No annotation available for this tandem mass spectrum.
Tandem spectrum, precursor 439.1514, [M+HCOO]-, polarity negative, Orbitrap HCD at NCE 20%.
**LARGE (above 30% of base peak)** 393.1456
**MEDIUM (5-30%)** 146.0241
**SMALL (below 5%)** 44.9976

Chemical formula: C22H22N2O5. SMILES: N1(CCCCCC(=O)Nc2ccc(C(=O)OC)cc2)C(=O)c2ccccc2C1=O.
